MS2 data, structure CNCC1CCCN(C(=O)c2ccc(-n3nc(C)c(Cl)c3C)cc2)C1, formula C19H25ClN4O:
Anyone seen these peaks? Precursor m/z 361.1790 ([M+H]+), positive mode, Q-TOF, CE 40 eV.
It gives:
strong (>30%): 233.0480 [C12H10ClN2O+]
medium (5-30%): 205.0523 [C11H10ClN2+]
weak (<5%): 164.0273
Ion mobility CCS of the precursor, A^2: 198.0
